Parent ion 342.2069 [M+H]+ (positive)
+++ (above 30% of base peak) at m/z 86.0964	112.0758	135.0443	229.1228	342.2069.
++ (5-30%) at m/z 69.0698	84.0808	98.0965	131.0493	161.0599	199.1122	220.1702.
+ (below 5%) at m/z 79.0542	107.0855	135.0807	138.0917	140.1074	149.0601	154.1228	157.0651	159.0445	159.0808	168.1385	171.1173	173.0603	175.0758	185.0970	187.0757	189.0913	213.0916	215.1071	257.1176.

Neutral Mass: 341.1991
Candidate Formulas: C14H27N7OS (-0.5 ppm), C12H29FN5O3P (+1.2 ppm), C21H27NO3 (+1.6 ppm), C18H28FNO4 (-1.8 ppm); 14 CHNOPSFCl formulas within 5 ppm
Formula: C21H27NO3
Fragments: 229.1228 C15H17O2+; 161.0599 C10H9O2+; 135.0443 C8H7O2+; 112.0758 C6H10NO+; 86.0964 C5H12N+
Diagnostic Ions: 84.0808 = tetrahydropyridinium (piperidine type)
Np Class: Alkaloids > Lysine alkaloids > Piperidine alkaloids
Smiles: O=C(C=CCCCCC=Cc1ccc2c(c1)OCO2)N1CCCCC1
Name: Pipernonaline
Instrument: Orbitrap ID-X
Collision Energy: NCE 30%
